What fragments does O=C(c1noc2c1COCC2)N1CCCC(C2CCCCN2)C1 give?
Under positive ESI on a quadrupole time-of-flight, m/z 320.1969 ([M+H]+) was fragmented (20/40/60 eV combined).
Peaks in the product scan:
strong, 30-100% | 320.1975 [C17H26N3O3+]
medium, 5-30% | 84.0812 [C5H10N+], 195.1497 [C11H19N2O+]
weak, 0-5% | 70.0659 [C4H8N+], 77.0388 [C6H5+], 79.0545 [C6H7+], 81.0702 [C6H9+], 91.0547 [C7H7+], 93.0706 [C7H9+], 96.0816 [C6H10N+], 98.0241 [C4H4NO2+], 110.0974 [C7H12N+], 124.0399 [C6H6NO2+], 126.0556 [C6H8NO2+], 150.1281 [C10H16N+], 152.0349 [C7H6NO3+], 152.1437 [C10H18N+]
CCS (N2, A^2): 176.8
